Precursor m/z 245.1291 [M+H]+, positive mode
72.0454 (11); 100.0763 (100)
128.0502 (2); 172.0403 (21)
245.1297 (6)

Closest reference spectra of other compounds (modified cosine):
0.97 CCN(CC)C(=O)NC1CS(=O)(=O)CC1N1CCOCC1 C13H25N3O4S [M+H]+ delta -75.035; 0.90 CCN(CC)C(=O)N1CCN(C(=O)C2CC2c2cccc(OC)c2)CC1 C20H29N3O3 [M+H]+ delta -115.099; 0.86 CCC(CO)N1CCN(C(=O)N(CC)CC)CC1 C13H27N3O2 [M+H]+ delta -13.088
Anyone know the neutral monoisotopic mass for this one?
244.1212
Candidate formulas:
C14H16N2O2 (+2.6 ppm), C12H21O3P (-4.1 ppm), C11H20ClF3 (+5.2 ppm), C9H16F4N2O (+8.0 ppm), C7H13FN8O (+9.0 ppm); 12 CHNOPSFCl formulas within 10 ppm
What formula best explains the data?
C14H16N2O2
Candidate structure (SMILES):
CCN(CC)C(=O)Oc1cccc2cccnc12
Instrument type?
Bruker timsTOF Pro 2
Energy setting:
20 eV
CCS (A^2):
152.6
